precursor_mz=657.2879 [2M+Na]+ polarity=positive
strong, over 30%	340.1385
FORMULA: C15H19N5O3
INSTRUMENT: Bruker timsTOF Pro 2
COLLISION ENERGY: 20 eV
CCS: 252.6
